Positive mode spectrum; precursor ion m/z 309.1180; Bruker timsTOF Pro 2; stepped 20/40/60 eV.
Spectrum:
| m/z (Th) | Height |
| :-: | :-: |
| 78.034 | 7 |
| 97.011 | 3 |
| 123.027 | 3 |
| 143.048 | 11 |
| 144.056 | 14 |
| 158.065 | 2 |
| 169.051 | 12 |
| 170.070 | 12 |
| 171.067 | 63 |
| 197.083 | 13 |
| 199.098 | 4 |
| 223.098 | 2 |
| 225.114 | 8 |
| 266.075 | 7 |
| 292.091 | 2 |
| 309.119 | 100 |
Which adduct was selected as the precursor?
[M+H]+
Candidate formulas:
C15H23Cl2FO (-0.9 ppm), C17H16N4S (+3.8 ppm), C11H18ClF5N2 (+9.3 ppm); 42 CHNOPSFCl formulas within 10 ppm
Empirical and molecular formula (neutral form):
C17H16N4S
Precursor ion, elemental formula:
C17H17N4S+
Determine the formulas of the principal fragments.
266.075 C15H12N3S+, 225.114 C13H13N4+, 199.098 C11H11N4+, 197.083 C11H9N4+, 171.067 C9H7N4+, 169.051 C9H5N4+, 144.056 C8H6N3+, 143.048 C8H5N3+
Single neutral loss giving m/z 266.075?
C2H5N
List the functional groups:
nitrile; pyridine; piperidine; thiophene; imidazole
What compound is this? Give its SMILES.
N#Cc1c(N2CCC(c3ccsc3)CC2)nc2ccccn12
